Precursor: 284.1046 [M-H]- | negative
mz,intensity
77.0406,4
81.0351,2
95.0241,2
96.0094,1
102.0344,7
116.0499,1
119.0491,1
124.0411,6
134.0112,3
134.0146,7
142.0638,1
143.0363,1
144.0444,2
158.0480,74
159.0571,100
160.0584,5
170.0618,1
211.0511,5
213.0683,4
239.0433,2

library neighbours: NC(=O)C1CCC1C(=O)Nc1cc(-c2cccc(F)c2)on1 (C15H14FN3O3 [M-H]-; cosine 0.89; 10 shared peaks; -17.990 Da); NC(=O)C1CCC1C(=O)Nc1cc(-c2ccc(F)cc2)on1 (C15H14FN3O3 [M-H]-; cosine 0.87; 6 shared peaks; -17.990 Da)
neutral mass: 285.1113
formula: C15H15N3O3
rdbe: 10
groups: amide, benzene ring
smiles: NC(=O)C1CCC1C(=O)Nc1cc(-c2ccccc2)on1
instrument: Bruker timsTOF Pro 2
collision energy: 40 eV
ccs: 171.3
